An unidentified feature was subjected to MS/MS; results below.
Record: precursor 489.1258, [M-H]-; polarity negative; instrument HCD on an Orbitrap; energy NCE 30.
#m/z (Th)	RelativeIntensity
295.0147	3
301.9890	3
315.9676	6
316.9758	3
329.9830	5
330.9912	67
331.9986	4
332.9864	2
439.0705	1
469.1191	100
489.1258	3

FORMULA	C24H25Cl2FN4O2
NAME	Tesevatinib
SMILES	COc1cc2c(Nc3ccc(Cl)c(Cl)c3F)ncnc2cc1OCC1CC2CN(C)CC2C1
